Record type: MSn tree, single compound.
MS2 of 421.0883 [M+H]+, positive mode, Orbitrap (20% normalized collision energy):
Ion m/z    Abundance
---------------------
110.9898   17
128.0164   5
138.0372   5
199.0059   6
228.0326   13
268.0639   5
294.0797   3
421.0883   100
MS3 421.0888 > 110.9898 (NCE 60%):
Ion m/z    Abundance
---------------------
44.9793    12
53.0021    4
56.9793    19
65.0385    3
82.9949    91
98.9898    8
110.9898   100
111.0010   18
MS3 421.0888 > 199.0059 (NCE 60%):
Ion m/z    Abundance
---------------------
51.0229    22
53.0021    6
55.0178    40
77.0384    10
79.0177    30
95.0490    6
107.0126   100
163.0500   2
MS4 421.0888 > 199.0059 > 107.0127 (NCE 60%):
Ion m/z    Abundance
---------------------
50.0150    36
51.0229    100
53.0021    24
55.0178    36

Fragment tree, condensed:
C19H21N2O5S2+ -(C14H18N2O4S)-> C5H3OS+
C19H21N2O5S2+ -(C11H14N2OS)-> C8H7O4S+ -(C2H4O2S)-> C6H3O2+
Which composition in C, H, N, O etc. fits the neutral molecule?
C19H20N2O5S2
What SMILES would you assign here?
O=C(NC1CC2CC1CN2S(=O)(=O)c1ccc2c(c1)OCCO2)c1cccs1
